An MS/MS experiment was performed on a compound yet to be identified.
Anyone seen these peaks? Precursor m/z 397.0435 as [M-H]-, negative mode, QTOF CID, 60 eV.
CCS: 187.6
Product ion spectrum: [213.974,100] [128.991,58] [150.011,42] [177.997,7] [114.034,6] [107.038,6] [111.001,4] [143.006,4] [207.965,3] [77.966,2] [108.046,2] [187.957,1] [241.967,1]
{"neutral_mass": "398.0503", "formula": "C17H16ClFN2O4S", "groups": "lactam; methoxy; sulfonamide; benzene ring; aryl fluoride; aryl chloride", "smiles": "COc1ccccc1N1CCC(NS(=O)(=O)c2cc(Cl)ccc2F)C1=O", "name": "5-chloro-2-fluoro-N-[1-(2-methoxyphenyl)-2-oxopyrrolidin-3-yl]benzene-1-sulfonamide"}
